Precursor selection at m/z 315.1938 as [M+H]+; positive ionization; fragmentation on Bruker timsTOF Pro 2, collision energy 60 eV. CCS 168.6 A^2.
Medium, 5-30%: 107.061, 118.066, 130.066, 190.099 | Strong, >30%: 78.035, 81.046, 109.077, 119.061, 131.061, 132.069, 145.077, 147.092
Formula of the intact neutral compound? C16H22N6O
Give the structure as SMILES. O=C(NCCCn1cccn1)NC1CCN(c2ccccn2)C1
